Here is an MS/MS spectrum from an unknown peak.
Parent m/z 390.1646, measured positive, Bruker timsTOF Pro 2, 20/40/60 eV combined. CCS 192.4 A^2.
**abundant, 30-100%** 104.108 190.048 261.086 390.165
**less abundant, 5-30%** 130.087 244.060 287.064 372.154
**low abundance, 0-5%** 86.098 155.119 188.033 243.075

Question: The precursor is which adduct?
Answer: [M+H]+
Question: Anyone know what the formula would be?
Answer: C17H22F3N3O4
Question: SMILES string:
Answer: CCC(CO)N(C)C(=O)NC1CCN(c2cccc(OC(F)(F)F)c2)C1=O
Question: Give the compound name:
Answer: 3-(1-hydroxybutan-2-yl)-3-methyl-1-{2-oxo-1-[3-(trifluoromethoxy)phenyl]pyrrolidin-3-yl}urea
